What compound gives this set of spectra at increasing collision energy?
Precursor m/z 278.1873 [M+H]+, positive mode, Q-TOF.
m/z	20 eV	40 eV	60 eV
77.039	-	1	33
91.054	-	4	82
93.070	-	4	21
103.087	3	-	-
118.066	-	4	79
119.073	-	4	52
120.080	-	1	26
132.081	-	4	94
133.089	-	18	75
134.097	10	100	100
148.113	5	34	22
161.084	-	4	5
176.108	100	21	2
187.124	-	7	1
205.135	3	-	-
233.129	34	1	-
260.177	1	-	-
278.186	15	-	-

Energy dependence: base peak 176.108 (C11H14NO+) at low CE -> 134.097 (C9H12N+) at high CE.
{"fragments": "233.129 C13H17N2O2+; 176.108 C11H14NO+; 148.113 C10H14N+; 134.097 C9H12N+; 133.089 C9H11N+; 132.081 C9H10N+; 120.080 C8H10N+; 119.073 C8H9N+", "formula": "C15H23N3O2", "smiles": "CCNC(=O)CNC(=O)CCc1cccc(N(C)C)c1", "name": "3-[3-(dimethylamino)phenyl]-N-[(ethylcarbamoyl)methyl]propanamide"}
